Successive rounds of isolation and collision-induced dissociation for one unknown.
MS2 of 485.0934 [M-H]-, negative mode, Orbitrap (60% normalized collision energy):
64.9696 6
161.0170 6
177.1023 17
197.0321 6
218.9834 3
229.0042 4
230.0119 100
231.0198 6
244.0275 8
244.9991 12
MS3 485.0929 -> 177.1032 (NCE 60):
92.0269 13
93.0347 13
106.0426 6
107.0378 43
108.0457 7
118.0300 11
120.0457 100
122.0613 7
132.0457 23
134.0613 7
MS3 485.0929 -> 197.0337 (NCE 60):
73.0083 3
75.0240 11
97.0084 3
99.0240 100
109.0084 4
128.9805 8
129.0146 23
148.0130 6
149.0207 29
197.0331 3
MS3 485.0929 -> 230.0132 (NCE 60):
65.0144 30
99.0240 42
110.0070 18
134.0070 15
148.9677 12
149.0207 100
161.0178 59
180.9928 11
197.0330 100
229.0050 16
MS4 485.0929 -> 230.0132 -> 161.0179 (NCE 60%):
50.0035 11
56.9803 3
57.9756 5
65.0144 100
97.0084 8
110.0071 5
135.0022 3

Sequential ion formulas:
C20H20F3N4O3S2- -(C10H7F3N2O2S2)-> C10H13N2O-
formula: C20H21F3N4O3S2
smiles: COc1cccc(N2CCN(S(=O)(=O)c3cc(-c4cc(C(F)(F)F)[nH]n4)sc3C)CC2)c1
name: 1-(3-METHOXYPHENYL)-4-({2-METHYL-5-[5-(TRIFLUOROMETHYL)-1H-PYRAZOL-3-YL]THIOPHEN-3-YL}SULFONYL)PIPERAZINE
